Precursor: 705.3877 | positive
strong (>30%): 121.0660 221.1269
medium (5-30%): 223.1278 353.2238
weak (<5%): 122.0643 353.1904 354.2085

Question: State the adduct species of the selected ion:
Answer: [2M+H]+
Question: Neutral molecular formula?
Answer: C20H24N4O2
Question: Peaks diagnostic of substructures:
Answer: 121.0660 = methoxybenzyl
Question: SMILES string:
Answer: COc1ccc(CNC(=O)NCCCn2c(C)nc3ccccc32)cc1
Question: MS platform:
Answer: Bruker timsTOF Pro 2
Question: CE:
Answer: 60 eV
Question: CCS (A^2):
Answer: 258.4
